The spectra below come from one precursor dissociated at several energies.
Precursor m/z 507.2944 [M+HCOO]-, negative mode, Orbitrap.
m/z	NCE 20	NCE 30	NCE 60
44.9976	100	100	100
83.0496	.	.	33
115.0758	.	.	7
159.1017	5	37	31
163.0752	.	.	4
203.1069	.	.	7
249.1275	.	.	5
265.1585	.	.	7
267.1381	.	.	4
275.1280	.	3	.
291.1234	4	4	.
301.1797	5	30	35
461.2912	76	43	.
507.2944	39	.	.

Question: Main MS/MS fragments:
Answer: 461.2912 C27H41O6-; 301.1797 C19H25O3-; 159.1017 C8H15O3-; 83.0496 C5H7O-
Question: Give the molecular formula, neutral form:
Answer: C27H42O6
Question: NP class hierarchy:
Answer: Terpenoids > Steroids
Question: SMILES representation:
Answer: CC(C)(O)CCC(O)C(C)(O)C1CC=C2C3=C(CCC21C)C1(C)CC(O)C(O)CC1C(=O)C3
Question: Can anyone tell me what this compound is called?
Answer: Podecdysone B
